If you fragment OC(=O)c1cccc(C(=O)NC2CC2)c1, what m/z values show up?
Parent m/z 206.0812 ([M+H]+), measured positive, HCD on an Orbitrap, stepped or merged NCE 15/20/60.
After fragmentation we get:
65.0387 60
93.0338 2 C6H5O+
111.0444 3
121.0288 14 C7H5O2+
149.0229 100
